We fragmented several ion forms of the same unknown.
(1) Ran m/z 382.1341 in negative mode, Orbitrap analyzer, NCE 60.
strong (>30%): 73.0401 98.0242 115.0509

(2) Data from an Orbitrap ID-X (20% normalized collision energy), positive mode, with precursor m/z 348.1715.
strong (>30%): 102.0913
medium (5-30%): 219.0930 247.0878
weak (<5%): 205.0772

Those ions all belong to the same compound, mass 347.1647 from 382.1341 as [M+Cl]-; 347.1642 from 348.1715 as [M+H]+.
{"formula": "C18H22FN3O3", "fragments": "from the [M+Cl]- precursor, 115.0509 C4H7N2O2-, 98.0242 C4H4NO2-", "smiles": "c1c(F)ccc2c(CC(NC(C)=O)C(=O)N3CCC(CO)C3)c[nH]c12"}
